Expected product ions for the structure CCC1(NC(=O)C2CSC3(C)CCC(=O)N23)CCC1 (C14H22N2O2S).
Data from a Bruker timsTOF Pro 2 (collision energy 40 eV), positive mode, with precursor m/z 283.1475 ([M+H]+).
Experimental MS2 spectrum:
Major (>30%): m/z 94.0651 [C6H8N+] / 128.0531 [C6H10NS+] / 156.0483 [C7H10NOS+]
Moderate (5-30%): m/z 98.0598 [C5H8NO+] / 122.0598 [C7H8NO+]
Minor (<5%): m/z 83.0856 [C6H11+] / 110.0608 [C6H8NO+] / 184.0437 [C8H10NO2S+]
